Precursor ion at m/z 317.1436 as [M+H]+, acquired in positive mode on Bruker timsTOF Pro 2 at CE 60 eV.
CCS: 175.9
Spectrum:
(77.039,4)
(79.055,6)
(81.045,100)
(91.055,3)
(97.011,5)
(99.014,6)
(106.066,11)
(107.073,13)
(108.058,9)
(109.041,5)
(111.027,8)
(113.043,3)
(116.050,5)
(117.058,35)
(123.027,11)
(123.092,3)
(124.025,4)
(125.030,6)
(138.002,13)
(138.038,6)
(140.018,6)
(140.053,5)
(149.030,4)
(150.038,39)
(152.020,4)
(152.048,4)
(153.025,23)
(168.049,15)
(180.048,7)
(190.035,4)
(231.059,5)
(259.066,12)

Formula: C16H20N4OS
Smiles: CC(C)c1csc2nc(Cc3ccn(C(C)C)n3)[nH]c(=O)c12
